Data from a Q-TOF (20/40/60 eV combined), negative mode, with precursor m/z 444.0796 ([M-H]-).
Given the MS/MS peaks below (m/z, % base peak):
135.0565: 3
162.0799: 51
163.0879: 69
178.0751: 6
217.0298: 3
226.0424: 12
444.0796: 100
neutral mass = 445.0863
formula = C21H20ClN3O4S
precursor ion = C21H19ClN3O4S-
smiles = O=C(c1cc(S(=O)(=O)Nc2ccc(Oc3ccccc3Cl)cc2)c[nH]1)N1CCCC1
name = N-[4-(2-chlorophenoxy)phenyl]-5-(pyrrolidine-1-carbonyl)-1H-pyrrole-3-sulfonamide
